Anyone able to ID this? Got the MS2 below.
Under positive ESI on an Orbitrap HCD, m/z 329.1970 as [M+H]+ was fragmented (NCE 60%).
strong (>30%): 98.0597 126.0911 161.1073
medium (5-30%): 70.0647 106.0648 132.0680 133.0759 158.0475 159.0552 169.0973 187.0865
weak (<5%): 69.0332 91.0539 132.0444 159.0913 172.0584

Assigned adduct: [M+H]+. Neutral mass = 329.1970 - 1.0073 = 328.1897 Da.
Entry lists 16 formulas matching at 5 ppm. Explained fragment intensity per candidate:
C18H24N4O2 -0.6 ppm, 99%
C9H26FN8O2P -1.0 ppm, 84%
C11H21FN10O +4.1 ppm, 87%
C15H25FN4O3 -4.1 ppm, 85%
C11H21FN10O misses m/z 169.0973; C18H24N4O2 gets it as C8H13N2O2+.
Since C18H24N4O2 explains more fragment intensity than any rival, it was chosen (-0.6 ppm, RDBE 9).
Subformula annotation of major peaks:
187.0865 C11H11N2O+, loss of C7H14N2O
161.1073 C10H13N2+, loss of C8H12N2O2
159.0552 C9H7N2O+, loss of C9H18N2O
158.0475 C9H6N2O+, loss of C9H19N2O
133.0759 C8H9N2+, loss of C10H16N2O2
132.0680 C8H8N2+, loss of C10H17N2O2
126.0911 C7H12NO+, loss of C11H13N3O
98.0597 C5H8NO+, loss of C13H17N3O
70.0647 C4H8N+, loss of C14H17N3O2; pyrrolinium (proline/pyrrolidine immonium)
Q: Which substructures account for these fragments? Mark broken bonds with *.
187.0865 *C(=O)Nc1cn(CC)c2ccccc12
161.1073 *Nc1cn(CC)c2ccccc12
159.0552 *C(=O)Nc1cn(*)c2ccccc12
158.0475 *C(=O)Nc1cn(*)c2ccccc12
In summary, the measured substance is CCn1cc(NC(=O)NCCCN2CCCC2=O)c2ccccc21, of composition C18H24N4O2.
